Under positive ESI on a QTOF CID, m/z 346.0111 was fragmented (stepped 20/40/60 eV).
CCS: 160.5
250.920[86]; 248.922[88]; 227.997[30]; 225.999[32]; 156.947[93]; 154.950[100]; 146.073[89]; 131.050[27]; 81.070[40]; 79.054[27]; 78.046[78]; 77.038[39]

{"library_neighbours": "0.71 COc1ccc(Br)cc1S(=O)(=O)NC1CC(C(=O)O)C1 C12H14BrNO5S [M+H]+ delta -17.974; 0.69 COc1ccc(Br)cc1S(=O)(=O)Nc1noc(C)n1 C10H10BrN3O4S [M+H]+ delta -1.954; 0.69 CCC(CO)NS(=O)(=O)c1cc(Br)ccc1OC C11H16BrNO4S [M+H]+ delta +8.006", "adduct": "[M+H]+", "formula": "C13H16BrNO3S", "smiles": "C=CCN(CC=C)S(=O)(=O)c1cc(Br)ccc1OC"}
